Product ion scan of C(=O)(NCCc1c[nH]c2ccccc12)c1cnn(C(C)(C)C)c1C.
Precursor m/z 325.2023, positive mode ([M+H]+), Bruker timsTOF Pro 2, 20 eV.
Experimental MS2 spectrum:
strong (>30%): 269.140 [C15H17N4O+] 165.103 [C9H13N2O+] 109.040 [C5H5N2O+] 144.082 [C10H10N+]
medium (5-30%): 161.108 [C10H13N2+] 252.114 [C15H14N3O+] 325.203 [C19H25N4O+]
